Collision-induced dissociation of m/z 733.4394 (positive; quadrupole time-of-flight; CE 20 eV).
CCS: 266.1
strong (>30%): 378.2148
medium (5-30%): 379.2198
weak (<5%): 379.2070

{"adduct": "[2M+Na]+", "neutral_mass": "355.2260", "formula": "C21H29N3O2", "precursor_ion": "C42H58N6NaO4+"}
